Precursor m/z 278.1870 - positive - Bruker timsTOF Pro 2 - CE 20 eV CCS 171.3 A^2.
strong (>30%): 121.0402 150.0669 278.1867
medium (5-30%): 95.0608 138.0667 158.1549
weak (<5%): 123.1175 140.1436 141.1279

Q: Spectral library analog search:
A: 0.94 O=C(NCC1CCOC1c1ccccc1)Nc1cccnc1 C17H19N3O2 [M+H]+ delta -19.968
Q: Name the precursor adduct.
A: [M+H]+
Q: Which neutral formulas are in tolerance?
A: C15H23N3O2 (+2.5 ppm), C13H28NO3P (-3.5 ppm), C8H20FN9O (+8.1 ppm), C12H27N3O2S (-9.6 ppm); 8 CHNOPSFCl formulas within 10 ppm
Q: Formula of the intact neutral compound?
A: C15H23N3O2
Q: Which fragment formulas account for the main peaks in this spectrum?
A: 158.1549 C9H20NO+, 150.0669 C7H8N3O+, 138.0667 C6H8N3O+, 121.0402 C6H5N2O+, 95.0608 C5H7N2+
Q: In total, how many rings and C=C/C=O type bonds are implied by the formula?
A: 6
Q: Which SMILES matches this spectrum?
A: O1CCC(CNC(=O)Nc2cccnc2)C1C(C)(C)C
Q: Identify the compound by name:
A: 3-{[(2S,3R)-2-tert-butyloxolan-3-yl]methyl}-1-(pyridin-3-yl)urea
